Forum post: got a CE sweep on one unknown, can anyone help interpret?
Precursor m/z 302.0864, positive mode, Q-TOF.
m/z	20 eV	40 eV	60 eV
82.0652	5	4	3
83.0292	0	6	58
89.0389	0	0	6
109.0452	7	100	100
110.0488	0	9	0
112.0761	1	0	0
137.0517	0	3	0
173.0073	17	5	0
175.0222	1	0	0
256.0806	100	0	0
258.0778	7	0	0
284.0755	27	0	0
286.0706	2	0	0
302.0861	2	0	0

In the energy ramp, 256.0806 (C12H15FNO2S+) starts as the base peak and 109.0452 (C7H6F+) ends as it.
adduct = [M+H]+
fragments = 284.0755 C13H15FNO3S+; 256.0806 C12H15FNO2S+; 173.0073 C7H6FO2S+; 109.0452 C7H6F+
formula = C13H16FNO4S
smiles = Cc1cc(F)cc(S(=O)(=O)N2CC(C)C(C(=O)O)C2)c1
name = rac-(3R,4R)-1-(3-fluoro-5-methylbenzenesulfonyl)-4-methylpyrrolidine-3-carboxylic acid
